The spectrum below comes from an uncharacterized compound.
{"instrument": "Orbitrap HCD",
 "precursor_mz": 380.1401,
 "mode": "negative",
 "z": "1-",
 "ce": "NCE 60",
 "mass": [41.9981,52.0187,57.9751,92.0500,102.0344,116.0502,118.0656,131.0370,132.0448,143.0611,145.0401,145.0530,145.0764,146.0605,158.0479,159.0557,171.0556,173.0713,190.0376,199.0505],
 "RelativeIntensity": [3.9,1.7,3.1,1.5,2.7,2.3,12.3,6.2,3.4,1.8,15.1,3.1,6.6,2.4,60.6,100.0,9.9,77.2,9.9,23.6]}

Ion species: [M-H]-
Assigned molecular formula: C21H20FN3O3
Identify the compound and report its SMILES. COc1cc2c(cc1F)CCC2NC(=O)Cn1c(C)nc2ccccc2c1=O
